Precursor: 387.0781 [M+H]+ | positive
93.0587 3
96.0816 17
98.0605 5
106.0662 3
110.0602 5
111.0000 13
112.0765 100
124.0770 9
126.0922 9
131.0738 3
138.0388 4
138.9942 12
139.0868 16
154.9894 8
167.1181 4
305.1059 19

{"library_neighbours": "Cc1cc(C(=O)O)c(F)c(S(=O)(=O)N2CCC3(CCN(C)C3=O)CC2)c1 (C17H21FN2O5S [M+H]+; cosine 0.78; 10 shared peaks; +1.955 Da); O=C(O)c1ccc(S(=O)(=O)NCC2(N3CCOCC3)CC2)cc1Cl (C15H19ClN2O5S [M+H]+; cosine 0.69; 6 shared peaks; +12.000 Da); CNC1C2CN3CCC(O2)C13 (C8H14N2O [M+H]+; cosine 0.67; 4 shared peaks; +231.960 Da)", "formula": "C16H19ClN2O5S", "smiles": "c1cc(C(=O)O)c(Cl)cc1S(=O)(=O)N1CCC2(CCN(C)C2=O)CC1", "name": "2-chloro-4-({2-methyl-1-oxo-2,8-diazaspiro[4.5]decan-8-yl}sulfonyl)benzoic acid", "instrument": "Bruker timsTOF Pro 2", "collision_energy": "60 eV", "ccs": "186.1"}
